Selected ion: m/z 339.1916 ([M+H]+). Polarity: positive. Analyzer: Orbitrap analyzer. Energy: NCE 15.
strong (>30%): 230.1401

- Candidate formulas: C16H32FO2PS (-0.4 ppm), C10H26N8O3S (-1.6 ppm), C18H22N6O (-3.5 ppm), C18H27FN2OS (+4.5 ppm); 19 CHNOPSFCl formulas within 5 ppm
- Write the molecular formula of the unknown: C18H22N6O
- Notes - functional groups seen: pyridine, piperidine, imidazole, pyrimidine
- Top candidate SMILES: Cc1cnccc1OCC1CCN(c2ncnc3c2ncn3C)CC1
